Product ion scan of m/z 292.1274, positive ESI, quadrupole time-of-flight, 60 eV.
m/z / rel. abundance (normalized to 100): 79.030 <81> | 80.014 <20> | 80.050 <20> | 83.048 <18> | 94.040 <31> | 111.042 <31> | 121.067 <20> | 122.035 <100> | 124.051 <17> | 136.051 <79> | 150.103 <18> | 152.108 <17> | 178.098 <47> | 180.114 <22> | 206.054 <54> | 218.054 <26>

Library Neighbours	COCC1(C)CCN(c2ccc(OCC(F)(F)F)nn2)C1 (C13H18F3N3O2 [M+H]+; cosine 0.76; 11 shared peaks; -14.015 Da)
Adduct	[M+H]+
Candidate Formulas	C12H16F3N3O2 (+2.3 ppm), C9H18ClN7O2 (-3.2 ppm), C10H21N5OS2 (+4.7 ppm), C12H19F2N3OS (-5.4 ppm); 20 CHNOPSFCl formulas within 10 ppm
Formula	C12H16F3N3O2
Precursor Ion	C12H17F3N3O2+
Smiles	CC1CN(c2ccc(OCC(F)(F)F)nn2)CC1CO
